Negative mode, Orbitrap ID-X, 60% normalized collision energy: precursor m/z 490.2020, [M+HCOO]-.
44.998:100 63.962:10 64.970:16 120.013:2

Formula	C23H31N3O4S
Precursor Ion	C24H32N3O6S-
Groups	amide, methoxy, aniline nitrogen, sulfonamide, benzene ring, piperazine
Smiles	O=S(=O)(CCNC(=O)CCCc1ccccc1)N1CCN(c2ccccc2OC)CC1
